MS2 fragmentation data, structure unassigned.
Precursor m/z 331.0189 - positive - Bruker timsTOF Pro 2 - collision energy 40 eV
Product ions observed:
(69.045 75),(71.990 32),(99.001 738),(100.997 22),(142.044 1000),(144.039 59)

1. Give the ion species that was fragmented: [M+H]+
2. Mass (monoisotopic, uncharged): 330.0109
3. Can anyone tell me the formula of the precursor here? C12H13Cl2N4OS+
4. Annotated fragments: 142.044 C5H8N3S+, 99.001 C3H3N2S+, 69.045 C3H5N2+
5. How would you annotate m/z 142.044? C5H8N3S+
6. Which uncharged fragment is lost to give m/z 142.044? C7H5Cl2NO
7. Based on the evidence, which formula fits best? C12H12Cl2N4OS
8. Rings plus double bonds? 8
9. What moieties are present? amide, benzene ring, aryl chloride
10. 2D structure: Cc1nnc(N(C)CC(=O)Nc2c(Cl)cccc2Cl)s1
11. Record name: N-(2,6-dichlorophenyl)-2-[methyl(5-methyl-1,3,4-thiadiazol-2-yl)amino]acetamide
